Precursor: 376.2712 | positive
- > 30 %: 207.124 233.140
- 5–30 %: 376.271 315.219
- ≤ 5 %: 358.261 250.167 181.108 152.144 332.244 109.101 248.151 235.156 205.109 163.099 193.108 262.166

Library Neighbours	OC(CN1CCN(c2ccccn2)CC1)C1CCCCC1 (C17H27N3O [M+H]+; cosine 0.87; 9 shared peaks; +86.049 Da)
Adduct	[M+H]+
Candidate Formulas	C20H33N5O2 (+1.3 ppm), C19H38ClN3O2 (-3.5 ppm), C15H33F4N5O (+4.8 ppm), C17H37N5O2S (-7.7 ppm), C15H31F2N9 (-8.3 ppm); 14 CHNOPSFCl formulas within 10 ppm
Formula	C20H33N5O2
Fragments	315.219 C18H27N4O+, 233.140 C12H17N4O+, 207.124 C10H15N4O+
Groups	alcohol, tertiary amine, piperazine, morpholine, pyrimidine
Smiles	CC1CCC(O)(CN2CCN(c3cc(N4CCOCC4)ncn3)CC2)CC1
Instrument	Bruker timsTOF Pro 2
Collision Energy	40 eV
Ccs	202.8
